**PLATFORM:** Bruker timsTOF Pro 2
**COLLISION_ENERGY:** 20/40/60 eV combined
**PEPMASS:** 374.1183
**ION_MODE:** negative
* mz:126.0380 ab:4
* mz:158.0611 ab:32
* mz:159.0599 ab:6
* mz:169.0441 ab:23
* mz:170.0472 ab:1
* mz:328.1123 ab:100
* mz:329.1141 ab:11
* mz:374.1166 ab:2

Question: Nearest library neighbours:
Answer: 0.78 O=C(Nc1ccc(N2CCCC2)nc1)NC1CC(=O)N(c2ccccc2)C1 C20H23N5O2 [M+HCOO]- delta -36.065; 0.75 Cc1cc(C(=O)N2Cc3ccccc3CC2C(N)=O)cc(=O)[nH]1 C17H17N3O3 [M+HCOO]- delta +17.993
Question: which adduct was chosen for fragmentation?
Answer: [M+HCOO]-
Question: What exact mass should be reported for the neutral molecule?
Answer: 329.1198
Question: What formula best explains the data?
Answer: C17H19N3O2S
Question: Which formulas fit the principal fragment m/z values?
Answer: 328.1123 C17H18N3O2S-; 169.0441 C7H9N2OS-; 158.0611 C10H8NO-; 126.0380 C6H8NS-
Question: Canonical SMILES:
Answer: Cc1ccsc1CNC(=O)NC1CC(=O)N(c2ccccc2)C1
